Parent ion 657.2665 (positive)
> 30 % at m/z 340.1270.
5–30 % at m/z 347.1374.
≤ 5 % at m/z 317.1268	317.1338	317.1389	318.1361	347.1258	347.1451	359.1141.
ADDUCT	[2M+Na]+
FORMULA	C16H19N3O4
FRAGMENTS	340.1270 C16H19N3NaO4+
RDBE	9
INSTRUMENT	Bruker timsTOF Pro 2
COLLISION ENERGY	20/40/60 eV combined
CCS	272.1
